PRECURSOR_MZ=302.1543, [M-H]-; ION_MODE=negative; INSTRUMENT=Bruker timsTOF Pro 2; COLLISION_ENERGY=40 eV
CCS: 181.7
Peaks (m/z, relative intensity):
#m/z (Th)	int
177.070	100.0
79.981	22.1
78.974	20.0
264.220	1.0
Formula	C13H25N3O3S
Smiles	C1CC(CS(N)(=O)=O)CCN1C(=O)NCCC=C(C)C
